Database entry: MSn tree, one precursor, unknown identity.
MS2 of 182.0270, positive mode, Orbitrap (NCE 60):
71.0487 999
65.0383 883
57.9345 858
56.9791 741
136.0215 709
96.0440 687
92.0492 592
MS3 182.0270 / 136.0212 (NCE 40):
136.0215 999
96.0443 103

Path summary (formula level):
C8H8NO2S+, minus CH2O2 gives C7H6NS+
ADDUCT: [M+H-H2O]+
FORMULA: C8H9NO3S
SMILES: O=C(O)c1csc(C2CCCO2)n1
